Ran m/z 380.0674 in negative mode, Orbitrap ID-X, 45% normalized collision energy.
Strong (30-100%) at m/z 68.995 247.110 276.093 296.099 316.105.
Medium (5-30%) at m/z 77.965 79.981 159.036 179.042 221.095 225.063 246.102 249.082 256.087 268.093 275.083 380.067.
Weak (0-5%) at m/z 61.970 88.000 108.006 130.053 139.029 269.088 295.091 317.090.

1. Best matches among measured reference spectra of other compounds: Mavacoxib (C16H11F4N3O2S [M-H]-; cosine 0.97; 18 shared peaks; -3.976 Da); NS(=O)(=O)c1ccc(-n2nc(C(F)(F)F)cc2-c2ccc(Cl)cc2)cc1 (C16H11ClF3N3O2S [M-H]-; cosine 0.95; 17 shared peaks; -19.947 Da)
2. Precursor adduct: [M-H]-
3. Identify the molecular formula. C17H14F3N3O2S
4. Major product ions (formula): 269.088 C16H11F2N2-, 268.093 C17H12F2N-, 79.981 H2NO2S-, 77.965 NO2S-, 68.995 CF3-
5. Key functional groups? sulfonamide, benzene ring, pyrazole, trifluoromethyl
6. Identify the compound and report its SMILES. Cc1ccc(-c2cc(C(F)(F)F)nn2-c2ccc(S(N)(=O)=O)cc2)cc1
7. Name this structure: celecoxib
